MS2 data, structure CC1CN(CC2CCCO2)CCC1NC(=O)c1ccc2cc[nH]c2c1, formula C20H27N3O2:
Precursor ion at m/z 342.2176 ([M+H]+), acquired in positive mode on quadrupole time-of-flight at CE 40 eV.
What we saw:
# over 30%
144.0449 [C9H6NO+]
# 5 to 30%
116.0499 [C8H6N+],182.1544 [C11H20NO+]
# up to 5%
98.0969 [C6H12N+],114.0919 [C6H12NO+],241.1340 [C15H17N2O+]
CCS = 190.0
